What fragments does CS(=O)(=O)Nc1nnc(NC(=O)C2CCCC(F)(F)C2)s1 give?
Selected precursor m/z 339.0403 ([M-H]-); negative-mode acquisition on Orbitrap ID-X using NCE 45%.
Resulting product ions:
| m/z | rel. int. | ion |
|---|---|---|
| 57.975 | 10 |  |
| 112.992 | 5 | C2HN4S- |
| 114.000 | 5 |  |
| 115.008 | 100 | C2H3N4S- |
| 118.991 | 11 |  |
| 129.023 | 5 |  |
| 183.011 | 6 |  |
| 187.068 | 15 |  |
| 192.985 | 18 |  |
| 241.055 | 6 |  |
| 261.062 | 40 | C9H11F2N4OS- |
